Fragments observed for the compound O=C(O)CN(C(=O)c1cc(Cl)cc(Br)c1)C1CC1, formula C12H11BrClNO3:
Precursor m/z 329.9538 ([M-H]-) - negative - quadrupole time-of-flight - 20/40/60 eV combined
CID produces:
78.9203 100
206.0374 7
208.9489 4
249.9873 21
329.9544 11
